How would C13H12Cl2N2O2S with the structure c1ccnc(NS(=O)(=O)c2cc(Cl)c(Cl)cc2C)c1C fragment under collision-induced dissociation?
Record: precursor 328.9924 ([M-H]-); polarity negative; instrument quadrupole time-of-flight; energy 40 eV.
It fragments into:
m/z|I|annotation
80.0507|12.9|C5H6N-
105.0451|7.3|C6H5N2-
106.0542|21.2|C6H6N2-
107.0611|28.5|C6H7N2-
158.9772|25.3|C7H5Cl2-
173.9886|36.6|
176.9322|6.4|
183.9739|16.0|
204.9293|35.9|C7H3Cl2OS-
209.9895|21.7|
265.0312|100.0|
Ion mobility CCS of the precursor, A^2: 167.5
